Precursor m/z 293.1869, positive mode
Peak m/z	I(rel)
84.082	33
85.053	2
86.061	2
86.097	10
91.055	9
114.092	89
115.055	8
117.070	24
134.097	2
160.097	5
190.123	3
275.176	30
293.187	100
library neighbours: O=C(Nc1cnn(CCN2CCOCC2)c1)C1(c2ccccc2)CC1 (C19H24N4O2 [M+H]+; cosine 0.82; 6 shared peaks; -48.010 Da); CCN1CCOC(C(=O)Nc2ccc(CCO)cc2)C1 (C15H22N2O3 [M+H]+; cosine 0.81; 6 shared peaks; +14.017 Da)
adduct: [M+H]+
candidate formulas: C13H25FN2O4 (-0.7 ppm), C16H24N2O3 (+3.2 ppm), C13H28N2O3S (-8.4 ppm); 14 CHNOPSFCl formulas within 10 ppm
formula: C16H24N2O3
name: 4-ethyl-N-(2-hydroxy-3-phenylpropyl)morpholine-2-carboxamide
smiles: CCN1CCOC(C(=O)NCC(O)Cc2ccccc2)C1
instrument: Bruker timsTOF Pro 2
collision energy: 20/40/60 eV combined
ccs: 176.1
